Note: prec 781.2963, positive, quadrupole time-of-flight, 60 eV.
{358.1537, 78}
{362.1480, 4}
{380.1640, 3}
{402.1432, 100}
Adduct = [2M+Na]+
Formula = C21H21N3O4
Fragments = 402.1432 C21H21N3NaO4+; 362.1480 C19H21N3NaO3+; 358.1537 C20H21N3NaO2+
Groups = amide, benzene ring, morpholine
Smiles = CC1CN(C(=O)Cn2nc(-c3ccccc3)oc2=O)CC(c2ccccc2)O1
